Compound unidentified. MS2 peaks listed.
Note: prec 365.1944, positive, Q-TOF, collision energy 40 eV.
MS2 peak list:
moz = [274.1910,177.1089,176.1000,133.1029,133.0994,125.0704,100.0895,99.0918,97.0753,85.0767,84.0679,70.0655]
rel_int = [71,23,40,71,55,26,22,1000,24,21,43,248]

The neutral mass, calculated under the [M+Na]+ assumption, is 365.1944 - 22.9892 = 342.2052 Da.
33 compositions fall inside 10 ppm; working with C19H26N4O2 (-1.2 ppm; RDBE 9).
Top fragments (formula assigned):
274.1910 C16H24N3O+, loss of C3H2NNaO
133.1029 C10H13+, loss of C9H13N4NaO2
99.0918 C5H11N2+, loss of C14H15N2NaO2
84.0679 C4H8N2+, loss of C15H18N2NaO2
70.0655 C4H8N+, loss of C15H18N3NaO2
The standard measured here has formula C19H26N4O2 and structure Cc1cc(C)cc(CCNC(=O)N2CCN(Cc3ccon3)CC2)c1.
